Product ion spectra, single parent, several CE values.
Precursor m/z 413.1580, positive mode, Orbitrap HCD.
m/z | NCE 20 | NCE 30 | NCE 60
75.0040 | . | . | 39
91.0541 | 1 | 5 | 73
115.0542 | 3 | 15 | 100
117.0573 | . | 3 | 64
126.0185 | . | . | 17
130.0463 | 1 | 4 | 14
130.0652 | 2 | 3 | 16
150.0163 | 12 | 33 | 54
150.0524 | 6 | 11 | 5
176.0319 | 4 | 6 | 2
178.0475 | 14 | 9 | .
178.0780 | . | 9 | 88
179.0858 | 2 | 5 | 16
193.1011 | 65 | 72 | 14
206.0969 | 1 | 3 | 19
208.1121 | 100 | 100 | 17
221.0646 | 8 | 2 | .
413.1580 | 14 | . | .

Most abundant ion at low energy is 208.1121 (C15H14N+); at high energy it is 115.0542 (C9H7+).
Note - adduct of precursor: [M+H]+. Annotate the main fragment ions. 208.1121 C15H14N+; 206.0969 C15H12N+; 193.1011 C15H13+; 179.0858 C14H11+; 130.0652 C9H8N+; 115.0542 C9H7+; 91.0541 C7H7+. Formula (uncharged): C22H19F3N4O. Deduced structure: c1ccc(C2CN(C(=O)c3nnn(C4CC4)c3C(F)(F)F)Cc3ccccc32)cc1.
